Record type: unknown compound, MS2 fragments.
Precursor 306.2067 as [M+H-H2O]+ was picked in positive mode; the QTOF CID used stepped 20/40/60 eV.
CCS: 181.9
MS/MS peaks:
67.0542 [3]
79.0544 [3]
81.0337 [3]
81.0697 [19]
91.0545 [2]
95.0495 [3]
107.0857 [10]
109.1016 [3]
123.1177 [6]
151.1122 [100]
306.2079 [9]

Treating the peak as [M+H-H2O]+ leaves a neutral of 306.2067 + 17.0033 = 323.2100 Da.
Q: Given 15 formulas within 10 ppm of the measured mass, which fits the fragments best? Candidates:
C18H29NO4 +1.0 ppm, 100%
C11H29N7O2S -1.1 ppm, 98%
C14H25N7O2 +9.3 ppm, 100%
No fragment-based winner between C18H29NO4 and C14H25N7O2; C18H29NO4 is assigned (+1.0 ppm, RDBE 5).
Taking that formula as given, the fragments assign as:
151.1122 C10H15O+, loss of C8H13NO2
123.1177 C9H15+, loss of C9H13NO3
107.0857 C8H11+, loss of C10H17NO3
81.0697 C6H9+, loss of C12H19NO3
79.0544 C6H7+, loss of C12H21NO3
The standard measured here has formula C18H29NO4 and structure CC1(C)CCC(=CC(=O)NCC(C(=O)O)C2CCOCC2)CC1.
